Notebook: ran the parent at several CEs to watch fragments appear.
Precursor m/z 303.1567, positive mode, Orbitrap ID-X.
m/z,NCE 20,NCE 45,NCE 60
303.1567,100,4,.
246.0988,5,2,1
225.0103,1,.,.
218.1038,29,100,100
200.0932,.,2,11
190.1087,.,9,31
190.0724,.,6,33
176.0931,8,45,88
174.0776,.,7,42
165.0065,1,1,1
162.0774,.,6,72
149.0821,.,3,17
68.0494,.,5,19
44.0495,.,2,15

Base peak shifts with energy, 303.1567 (C14H19N6O2+) first, then 218.1038 (C10H12N5O+) at the top of the ramp.
Q: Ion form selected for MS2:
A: [M+H]+
Q: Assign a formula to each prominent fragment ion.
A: 218.1038 C10H12N5O+, 200.0932 C10H10N5+, 190.1087 C9H12N5+, 190.0724 C8H8N5O+, 176.0931 C8H10N5+, 174.0776 C8H8N5+, 162.0774 C7H8N5+, 68.0494 C4H6N+
Q: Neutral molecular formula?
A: C14H18N6O2
Q: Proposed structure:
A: C1COC(C(=O)NC2CC2)CN1c1ncnc2c1cnn2C
